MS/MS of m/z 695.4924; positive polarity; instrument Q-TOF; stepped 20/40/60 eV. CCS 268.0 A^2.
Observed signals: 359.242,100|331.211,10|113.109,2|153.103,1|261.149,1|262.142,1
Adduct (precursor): [2M+Na]+
Which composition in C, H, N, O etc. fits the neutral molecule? C18H32N4O2
MS2 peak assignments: 359.242 C18H32N4NaO2+, 331.211 C16H28N4NaO2+
Structural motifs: amide, methoxy, tertiary amine, piperidine, pyrazole
Structure, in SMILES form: CCc1nn(C)c(OC)c1CNC(=O)C(C(C)C)N1CCCCC1
